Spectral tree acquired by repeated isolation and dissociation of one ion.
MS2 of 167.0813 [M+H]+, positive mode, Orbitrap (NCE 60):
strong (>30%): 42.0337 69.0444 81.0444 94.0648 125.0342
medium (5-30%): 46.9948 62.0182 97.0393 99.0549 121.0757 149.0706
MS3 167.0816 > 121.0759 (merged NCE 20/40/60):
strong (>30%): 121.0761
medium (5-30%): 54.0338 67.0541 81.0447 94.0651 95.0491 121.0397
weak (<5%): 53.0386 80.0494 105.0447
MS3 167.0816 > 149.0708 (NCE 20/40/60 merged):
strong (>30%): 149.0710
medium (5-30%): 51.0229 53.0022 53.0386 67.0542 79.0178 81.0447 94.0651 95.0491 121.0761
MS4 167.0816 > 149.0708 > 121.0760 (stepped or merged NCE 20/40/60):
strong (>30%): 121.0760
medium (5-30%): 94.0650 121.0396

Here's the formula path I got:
C8H11N2O2+ -(CH2O2)-> C7H9N2+
C8H11N2O2+ -(H2O)-> C8H9N2O+ -(CO)-> C7H9N2+
Formula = C8H10N2O2
Smiles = O=C(O)c1cnn2c1CCCC2
